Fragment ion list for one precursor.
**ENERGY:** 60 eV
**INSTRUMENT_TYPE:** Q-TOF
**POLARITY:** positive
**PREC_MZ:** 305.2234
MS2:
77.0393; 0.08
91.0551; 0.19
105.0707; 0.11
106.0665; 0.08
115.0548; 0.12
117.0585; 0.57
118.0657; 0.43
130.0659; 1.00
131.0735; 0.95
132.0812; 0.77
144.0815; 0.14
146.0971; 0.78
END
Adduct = [M+H]+
Formula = C18H28N2O2
Name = N-(4-hydroxy-5-methylhexan-3-yl)-1-methyl-1,2,3,4-tetrahydroquinoline-4-carboxamide
Smiles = C1(C(=O)NC(CC)C(O)C(C)C)CCN(C)c2ccccc21
